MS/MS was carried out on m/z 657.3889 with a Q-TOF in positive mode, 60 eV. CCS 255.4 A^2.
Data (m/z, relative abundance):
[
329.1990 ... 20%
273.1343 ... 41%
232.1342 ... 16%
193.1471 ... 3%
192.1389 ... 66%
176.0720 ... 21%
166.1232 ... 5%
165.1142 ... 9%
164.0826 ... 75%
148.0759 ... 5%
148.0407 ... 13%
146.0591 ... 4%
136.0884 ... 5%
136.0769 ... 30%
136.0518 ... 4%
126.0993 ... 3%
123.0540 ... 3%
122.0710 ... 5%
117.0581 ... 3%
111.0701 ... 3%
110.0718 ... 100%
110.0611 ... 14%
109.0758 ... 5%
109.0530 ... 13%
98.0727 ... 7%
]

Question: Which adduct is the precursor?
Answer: [2M+H]+
Question: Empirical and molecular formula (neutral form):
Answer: C18H24N4O2
Question: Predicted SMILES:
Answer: CC(C)COc1cccc(NC2CCN(c3cnn(C)c3)C2=O)c1
